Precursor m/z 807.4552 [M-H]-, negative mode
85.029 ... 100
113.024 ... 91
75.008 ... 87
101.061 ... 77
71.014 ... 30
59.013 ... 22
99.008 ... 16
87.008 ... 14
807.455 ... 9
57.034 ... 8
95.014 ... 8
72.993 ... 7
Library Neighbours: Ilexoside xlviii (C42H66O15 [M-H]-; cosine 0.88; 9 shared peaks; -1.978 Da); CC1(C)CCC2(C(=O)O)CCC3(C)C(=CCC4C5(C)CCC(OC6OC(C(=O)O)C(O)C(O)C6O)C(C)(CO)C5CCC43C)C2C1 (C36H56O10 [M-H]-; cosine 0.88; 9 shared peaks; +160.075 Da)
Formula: C43H68O14
Np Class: Terpenoids > Triterpenoids > Oleanane triterpenoids
Name: Gymnemic acid II
Smiles: CCC(C)C(=O)OC1C(O)C2(COC(C)=O)C(O)CC3(C)C(=CCC4C5(C)CCC(OC6OC(C(=O)O)C(O)C(O)C6O)C(C)(CO)C5CCC43C)C2CC1(C)C
Instrument: Orbitrap ID-X
Collision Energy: stepped or merged NCE 20/45/60
